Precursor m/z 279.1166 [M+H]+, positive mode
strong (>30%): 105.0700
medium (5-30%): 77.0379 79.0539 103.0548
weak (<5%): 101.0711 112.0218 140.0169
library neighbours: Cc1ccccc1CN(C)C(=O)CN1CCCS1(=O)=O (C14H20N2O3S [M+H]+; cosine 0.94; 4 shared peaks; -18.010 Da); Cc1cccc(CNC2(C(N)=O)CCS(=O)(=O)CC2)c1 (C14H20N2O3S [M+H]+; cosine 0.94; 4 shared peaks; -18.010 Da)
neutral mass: 278.1089
candidate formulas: C14H18N2O2S (+1.5 ppm), C13H20ClFO3 (+3.0 ppm), C12H23O3PS (-4.4 ppm), C7H18F3N4O2P (-9.4 ppm); 27 CHNOPSFCl formulas within 10 ppm
formula: C14H18N2O2S
diagnostic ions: 77.0379 = phenyl
rdbe: 7
smiles: Cc1cccc(CSCC(=O)N2CCNC(=O)C2)c1
instrument: Bruker timsTOF Pro 2
collision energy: 40 eV
ccs: 158.6
